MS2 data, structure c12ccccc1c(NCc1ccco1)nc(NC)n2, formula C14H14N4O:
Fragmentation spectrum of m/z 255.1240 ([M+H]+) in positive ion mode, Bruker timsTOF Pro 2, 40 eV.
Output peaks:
mass/charge: 81.0344; 104.0498; 131.0612; 144.0565; 145.0644; 158.0722; 175.0985; 187.0980
RA: 100; 2; 19; 3; 3; 19; 93; 4
label: C5H5O+; -; C8H7N2+; C8H6N3+; -; C9H8N3+; C9H11N4+; C10H11N4+
Ion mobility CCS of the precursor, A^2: 159.1
